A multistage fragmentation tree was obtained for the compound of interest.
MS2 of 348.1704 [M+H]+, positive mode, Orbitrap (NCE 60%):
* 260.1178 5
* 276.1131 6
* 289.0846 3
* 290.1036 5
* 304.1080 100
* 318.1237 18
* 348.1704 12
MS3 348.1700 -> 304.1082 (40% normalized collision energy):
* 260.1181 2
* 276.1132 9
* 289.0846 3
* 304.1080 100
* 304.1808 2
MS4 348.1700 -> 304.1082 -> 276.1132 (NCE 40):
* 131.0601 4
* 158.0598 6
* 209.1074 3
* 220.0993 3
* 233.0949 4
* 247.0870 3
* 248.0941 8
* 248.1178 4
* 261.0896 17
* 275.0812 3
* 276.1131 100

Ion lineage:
C21H22N3O2+ -(C3H8)-> C18H14N3O2+ -(CO)-> C17H14N3O+
{"formula": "C21H21N3O2", "class": "Coumarins and derivatives", "smiles": "CCN(CC)c1ccc2cc(-c3nc4ccccc4n3C)c(=O)oc2c1", "name": "Coumarin 30"}
